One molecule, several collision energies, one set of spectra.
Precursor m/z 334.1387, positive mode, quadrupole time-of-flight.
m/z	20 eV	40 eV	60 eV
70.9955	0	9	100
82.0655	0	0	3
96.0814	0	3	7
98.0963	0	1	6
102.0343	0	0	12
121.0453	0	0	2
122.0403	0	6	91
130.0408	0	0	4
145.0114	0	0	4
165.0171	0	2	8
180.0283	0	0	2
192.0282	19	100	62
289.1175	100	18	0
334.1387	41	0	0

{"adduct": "[M+H]+", "fragments": "289.1175 C16H18FN2S+; 192.0282 C10H7FNS+", "formula": "C17H20FN3OS", "smiles": "CC1(C(N)=O)CCCCN1Cc1csc(-c2ccccc2F)n1"}
